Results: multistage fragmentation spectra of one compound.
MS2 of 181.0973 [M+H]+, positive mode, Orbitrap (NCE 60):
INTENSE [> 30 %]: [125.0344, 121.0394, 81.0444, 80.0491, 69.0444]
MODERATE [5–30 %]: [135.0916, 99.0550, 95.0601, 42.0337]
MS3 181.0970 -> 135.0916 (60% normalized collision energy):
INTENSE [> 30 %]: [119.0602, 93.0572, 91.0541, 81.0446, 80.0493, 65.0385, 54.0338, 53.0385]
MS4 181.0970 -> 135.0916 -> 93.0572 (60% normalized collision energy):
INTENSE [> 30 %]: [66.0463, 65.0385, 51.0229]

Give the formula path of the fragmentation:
C9H13N2O2+ -(CH2O2)-> C8H11N2+ -(C2H4N)-> C6H7N+
{"formula": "C9H12N2O2", "smiles": "CC1CCn2ncc(C(=O)O)c2C1"}
